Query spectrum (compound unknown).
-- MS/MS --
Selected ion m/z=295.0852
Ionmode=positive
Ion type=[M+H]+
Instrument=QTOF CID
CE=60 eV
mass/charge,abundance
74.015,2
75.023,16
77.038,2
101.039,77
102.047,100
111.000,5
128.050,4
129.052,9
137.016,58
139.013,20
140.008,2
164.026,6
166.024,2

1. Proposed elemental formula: C14H15ClN2O3
2. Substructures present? carboxylic acid; tertiary amine; benzene ring; aryl chloride
3. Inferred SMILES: CC(C(=O)O)N(C)Cc1coc(-c2cccc(Cl)c2)n1
